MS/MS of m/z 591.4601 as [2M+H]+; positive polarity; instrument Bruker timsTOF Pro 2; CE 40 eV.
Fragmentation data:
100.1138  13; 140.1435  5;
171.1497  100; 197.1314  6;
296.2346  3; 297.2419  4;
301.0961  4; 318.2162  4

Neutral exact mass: 295.2260. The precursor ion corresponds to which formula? C32H59N6O4+. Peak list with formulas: 296.2346 C16H30N3O2+; 171.1497 C9H19N2O+; 100.1138 C6H14N+. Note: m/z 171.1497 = C9H19N2O+. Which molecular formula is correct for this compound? C16H29N3O2. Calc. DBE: 4. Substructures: amide, urea, piperidine. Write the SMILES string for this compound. C1CCN(C(=O)C(C)NC(=O)NC2CCCCC2)C(C)C1.
